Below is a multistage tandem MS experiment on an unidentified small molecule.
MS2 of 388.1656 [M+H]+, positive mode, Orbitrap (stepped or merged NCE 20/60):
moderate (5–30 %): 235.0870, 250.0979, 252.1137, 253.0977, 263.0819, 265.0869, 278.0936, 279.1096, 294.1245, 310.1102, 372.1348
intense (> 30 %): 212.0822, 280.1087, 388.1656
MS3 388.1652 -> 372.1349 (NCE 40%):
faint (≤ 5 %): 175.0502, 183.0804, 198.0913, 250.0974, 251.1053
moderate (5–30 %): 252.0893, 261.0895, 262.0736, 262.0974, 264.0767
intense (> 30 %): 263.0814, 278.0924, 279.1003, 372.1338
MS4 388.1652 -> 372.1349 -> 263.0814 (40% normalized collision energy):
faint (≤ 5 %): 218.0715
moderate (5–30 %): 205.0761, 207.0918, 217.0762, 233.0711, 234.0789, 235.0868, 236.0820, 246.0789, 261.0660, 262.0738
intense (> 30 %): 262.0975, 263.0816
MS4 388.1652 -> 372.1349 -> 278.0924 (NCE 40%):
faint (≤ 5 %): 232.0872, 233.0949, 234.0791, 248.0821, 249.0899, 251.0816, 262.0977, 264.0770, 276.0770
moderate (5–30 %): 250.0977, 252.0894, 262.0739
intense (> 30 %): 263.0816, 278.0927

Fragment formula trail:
C23H22N3O3+ -(CH4)-> C22H18N3O3+ -(C6H7NO)-> C16H11N2O2+
C23H22N3O3+ -(CH4)-> C22H18N3O3+ -(C6H6O)-> C16H12N3O2+
1. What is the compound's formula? C23H21N3O3
2. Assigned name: APS-2-79
3. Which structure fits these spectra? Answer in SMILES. COc1cc2ncnc(Nc3ccc(Oc4ccccc4)cc3C)c2cc1OC
